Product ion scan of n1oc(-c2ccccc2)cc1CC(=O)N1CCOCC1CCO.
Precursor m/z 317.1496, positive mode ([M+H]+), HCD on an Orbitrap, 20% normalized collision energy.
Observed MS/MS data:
86.0597 (23, C4H8NO+), 114.0911 (40, C6H12NO+), 126.0546 (100, C6H8NO2+), 132.1015 (34, C6H14NO2+), 154.0495 (82), 186.0547 (13, C11H8NO2+), 299.1389 (100, C17H19N2O3+)
